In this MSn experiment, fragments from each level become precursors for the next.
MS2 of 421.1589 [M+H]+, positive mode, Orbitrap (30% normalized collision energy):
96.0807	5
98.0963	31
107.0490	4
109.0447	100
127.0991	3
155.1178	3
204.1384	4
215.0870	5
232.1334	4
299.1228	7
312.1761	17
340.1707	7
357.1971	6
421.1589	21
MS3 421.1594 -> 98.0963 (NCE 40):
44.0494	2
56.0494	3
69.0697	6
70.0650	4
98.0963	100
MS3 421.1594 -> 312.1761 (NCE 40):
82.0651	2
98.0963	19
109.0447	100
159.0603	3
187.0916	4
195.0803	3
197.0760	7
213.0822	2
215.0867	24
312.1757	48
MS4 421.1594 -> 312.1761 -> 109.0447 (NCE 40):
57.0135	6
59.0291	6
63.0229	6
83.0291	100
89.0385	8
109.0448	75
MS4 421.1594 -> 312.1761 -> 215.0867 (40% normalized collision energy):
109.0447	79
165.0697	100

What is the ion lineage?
C21H26FN2O4S+ -(C15H14FNO4S)-> C6H12N+
{"formula": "C21H25FN2O4S", "smiles": "O=C(COc1ccccc1)N1CCC(CNS(=O)(=O)Cc2cccc(F)c2)CC1"}
